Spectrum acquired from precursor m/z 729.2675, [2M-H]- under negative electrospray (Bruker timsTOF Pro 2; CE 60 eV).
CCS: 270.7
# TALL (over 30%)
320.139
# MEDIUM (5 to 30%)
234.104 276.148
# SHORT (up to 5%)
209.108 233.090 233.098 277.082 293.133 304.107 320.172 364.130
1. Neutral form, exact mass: 365.1376
2. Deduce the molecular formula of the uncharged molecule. C20H19N3O4
3. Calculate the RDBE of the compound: 13
4. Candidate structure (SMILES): COC(=O)c1ccc(C=Cc2cc(C(=O)O)c3cnn(C(C)C)c3n2)cc1
5. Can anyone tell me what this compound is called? 6-{2-[4-(methoxycarbonyl)phenyl]ethenyl}-1-(propan-2-yl)-1H-pyrazolo[3,4-b]pyridine-4-carboxylic acid
